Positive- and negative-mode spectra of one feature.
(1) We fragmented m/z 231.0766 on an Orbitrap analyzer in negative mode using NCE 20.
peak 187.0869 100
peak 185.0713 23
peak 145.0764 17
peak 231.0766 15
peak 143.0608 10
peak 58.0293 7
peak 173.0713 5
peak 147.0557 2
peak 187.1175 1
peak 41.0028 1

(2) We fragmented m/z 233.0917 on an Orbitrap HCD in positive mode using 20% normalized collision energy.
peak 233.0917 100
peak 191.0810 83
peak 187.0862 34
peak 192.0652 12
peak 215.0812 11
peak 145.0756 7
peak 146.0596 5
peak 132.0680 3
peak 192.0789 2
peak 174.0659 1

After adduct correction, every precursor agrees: 232.0839 from 231.0766 as [M-H]-; 232.0844 from 233.0917 as [M+H]+.
1. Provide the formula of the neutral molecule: C12H12N2O3
2. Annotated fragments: from the [M-H]- precursor, 187.0869 C11H11N2O-; 185.0713 C11H9N2O-; 145.0764 C9H9N2-; 143.0608 C9H7N2-; 58.0293 C2H4NO-
3. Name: 2-(4-acetamido-1H-indol-1-yl)acetic acid
4. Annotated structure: CC(=O)Nc1cccc2c1ccn2CC(=O)O
